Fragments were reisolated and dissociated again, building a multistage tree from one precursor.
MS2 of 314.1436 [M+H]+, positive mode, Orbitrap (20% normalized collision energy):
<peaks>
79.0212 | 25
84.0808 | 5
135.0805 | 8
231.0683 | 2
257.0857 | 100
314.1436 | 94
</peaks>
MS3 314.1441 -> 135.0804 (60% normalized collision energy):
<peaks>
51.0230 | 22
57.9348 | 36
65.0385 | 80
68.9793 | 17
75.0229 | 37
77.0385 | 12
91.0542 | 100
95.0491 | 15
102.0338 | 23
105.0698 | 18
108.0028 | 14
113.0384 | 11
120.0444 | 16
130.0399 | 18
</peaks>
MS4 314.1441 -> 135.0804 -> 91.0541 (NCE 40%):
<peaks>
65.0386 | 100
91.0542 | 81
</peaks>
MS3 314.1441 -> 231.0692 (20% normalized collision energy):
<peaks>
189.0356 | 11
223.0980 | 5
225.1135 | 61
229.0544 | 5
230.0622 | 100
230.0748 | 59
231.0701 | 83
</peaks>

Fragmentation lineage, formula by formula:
C16H20N5S+ -(C5H9N)-> C11H11N4S+
formula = C16H19N5S
class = Organoheterocyclic compounds > Diazinanes > Piperazines
smiles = Cc1nc(N2CCN(C)CC2)nc2c1Nc1ccccc1S2
